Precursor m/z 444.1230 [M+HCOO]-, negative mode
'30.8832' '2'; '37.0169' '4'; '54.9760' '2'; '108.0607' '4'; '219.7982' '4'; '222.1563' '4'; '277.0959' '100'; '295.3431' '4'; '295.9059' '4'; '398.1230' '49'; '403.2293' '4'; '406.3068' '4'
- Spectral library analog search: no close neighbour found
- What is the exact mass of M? 399.1253
- What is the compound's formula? C20H21N3O4S
- Output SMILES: CCS(=O)(=O)N1CC(CNC(=O)c2cc(-c3ccco3)nc3ccccc23)C1
- Proper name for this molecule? N-{[1-(ethanesulfonyl)azetidin-3-yl]methyl}-2-(furan-2-yl)quinoline-4-carboxamide
- Which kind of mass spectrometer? Bruker timsTOF Pro 2
- Which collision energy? 20/40/60 eV combined
- CCS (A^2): 280.1
